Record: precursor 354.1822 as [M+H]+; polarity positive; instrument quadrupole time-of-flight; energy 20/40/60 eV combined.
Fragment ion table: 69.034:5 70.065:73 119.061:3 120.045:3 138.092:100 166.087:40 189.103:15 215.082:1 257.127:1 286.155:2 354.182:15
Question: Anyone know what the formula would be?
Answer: C20H23N3O3
Question: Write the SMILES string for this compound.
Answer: Cc1nc(-c2ccc(NC(=O)C3CCCN3C(=O)C3CC3)cc2)oc1C
